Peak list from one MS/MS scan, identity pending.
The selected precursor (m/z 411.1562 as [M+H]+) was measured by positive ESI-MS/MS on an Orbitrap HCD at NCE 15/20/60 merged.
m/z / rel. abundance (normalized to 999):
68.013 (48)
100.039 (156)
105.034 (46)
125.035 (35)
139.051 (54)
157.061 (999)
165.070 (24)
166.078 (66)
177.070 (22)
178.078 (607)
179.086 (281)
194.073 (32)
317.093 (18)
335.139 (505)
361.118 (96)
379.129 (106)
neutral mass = 410.1478
fragments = 379.129 C21H19N2O5+; 361.118 C21H17N2O4+; 335.139 C20H19N2O3+; 179.086 C14H11+; 178.078 C14H10+; 166.078 C13H10+; 157.061 C6H9N2O3+; 139.051 C6H7N2O2+
formula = C22H22N2O6
rdbe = 13
class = Benzene and substituted derivatives / Diphenylmethanes
smiles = COc1cc(OC)nc(OC(C(=O)O)C(OC)(c2ccccc2)c2ccccc2)n1
name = Darusentan
